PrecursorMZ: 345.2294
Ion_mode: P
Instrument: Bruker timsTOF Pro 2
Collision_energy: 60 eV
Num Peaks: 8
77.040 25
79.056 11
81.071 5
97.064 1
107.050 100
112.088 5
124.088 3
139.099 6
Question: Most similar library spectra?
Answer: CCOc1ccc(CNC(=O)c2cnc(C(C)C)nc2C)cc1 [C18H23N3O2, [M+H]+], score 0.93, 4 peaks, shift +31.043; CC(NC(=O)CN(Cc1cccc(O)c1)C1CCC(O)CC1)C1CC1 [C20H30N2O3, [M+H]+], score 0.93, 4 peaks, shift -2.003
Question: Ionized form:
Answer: [M+H]+
Question: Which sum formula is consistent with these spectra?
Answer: C19H28N4O2
Question: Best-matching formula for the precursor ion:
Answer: C19H29N4O2+
Question: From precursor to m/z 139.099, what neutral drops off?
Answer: C13H18O2
Question: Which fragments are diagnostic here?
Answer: 77.040 = phenyl
Question: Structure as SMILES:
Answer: C1(O)CCC(N(Cc2cccc(O)c2)Cc2n[nH]c(C(C)C)n2)CC1
Question: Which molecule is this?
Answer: 3-[({[5-(propan-2-yl)-1H-1,2,4-triazol-3-yl]methyl}[(1r,4r)-4-hydroxycyclohexyl]amino)methyl]phenol
